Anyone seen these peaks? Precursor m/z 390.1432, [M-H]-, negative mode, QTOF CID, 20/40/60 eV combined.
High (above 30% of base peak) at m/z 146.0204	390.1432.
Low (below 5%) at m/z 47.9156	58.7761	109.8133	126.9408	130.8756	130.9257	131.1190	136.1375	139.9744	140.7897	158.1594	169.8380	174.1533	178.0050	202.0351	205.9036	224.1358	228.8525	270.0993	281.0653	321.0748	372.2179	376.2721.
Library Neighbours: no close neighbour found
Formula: C20H20F3N3O2
Smiles: O=C(NC1CCCN(C(=O)Cc2ccccc2)C1)c1cccnc1C(F)(F)F
